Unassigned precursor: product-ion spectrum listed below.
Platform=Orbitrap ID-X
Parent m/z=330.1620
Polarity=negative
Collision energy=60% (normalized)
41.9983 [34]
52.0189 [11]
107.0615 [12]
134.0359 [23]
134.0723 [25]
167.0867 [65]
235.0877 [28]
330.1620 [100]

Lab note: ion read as [M-H]-, so M = 330.1620 + 1.0073 = 331.1693 Da.
17 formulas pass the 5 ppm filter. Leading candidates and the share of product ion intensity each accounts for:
C18H22FN3O2 -1.0 ppm, 86%
C9H24F2N7O2P -1.3 ppm, 70%
C21H21N3O +2.5 ppm, 100%
C11H19F2N9O +3.7 ppm, 100%
Parsimony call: C21H21N3O (+2.5 ppm, RDBE 13) beats C11H19F2N9O, which covers the fragments equally but needs more heteroatom kinds.
With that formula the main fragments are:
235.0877 C15H11N2O-, loss of C6H9N
167.0867 C13H11-, loss of C8H9N3O
134.0723 C7H8N3-, loss of C14H12O
134.0359 C6H4N3O-, loss of C15H16
107.0615 C6H7N2-, loss of C15H13NO
41.9983 CNO-, loss of C20H20N2; cyanate
Portions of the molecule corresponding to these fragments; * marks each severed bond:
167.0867 *c1ccc(Cc2ccccc2)cc1
134.0723 *Nc1c2c(nn1C)CCC2
107.0615 *c1c2c(nn1*)CCC2
Identified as n1c2c(c(NC(=O)c3ccc(Cc4ccccc4)cc3)n1C)CCC2 (molecular formula C21H21N3O).
